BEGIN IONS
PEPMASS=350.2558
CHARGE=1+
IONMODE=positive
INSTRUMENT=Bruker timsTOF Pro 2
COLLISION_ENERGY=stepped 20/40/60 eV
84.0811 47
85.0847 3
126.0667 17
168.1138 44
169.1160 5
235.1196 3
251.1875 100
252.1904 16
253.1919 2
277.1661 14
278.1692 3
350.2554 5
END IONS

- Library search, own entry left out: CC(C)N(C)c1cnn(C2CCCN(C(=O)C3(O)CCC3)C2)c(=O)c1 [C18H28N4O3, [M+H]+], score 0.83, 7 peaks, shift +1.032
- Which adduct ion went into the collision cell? [M+H]+
- Mass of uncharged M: 349.2478
- Possible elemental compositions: C18H31N5O2 (+2.1 ppm), C13H29F2N9 (-8.2 ppm), C16H30F3N5 (+9.1 ppm), C18H36FNO2S (+9.9 ppm); 12 CHNOPSFCl formulas within 10 ppm
- Anyone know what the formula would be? C18H31N5O2
- Which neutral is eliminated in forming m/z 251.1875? C5H9NO
- What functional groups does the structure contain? urea, piperidine
- Structure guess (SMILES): CC(C)N(C)c1cnn(C2CCCN(C(=O)NC(C)(C)C)C2)c(=O)c1
